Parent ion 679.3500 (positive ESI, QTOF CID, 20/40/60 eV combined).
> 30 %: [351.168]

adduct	[2M+Na]+
formula	C19H24N2O3
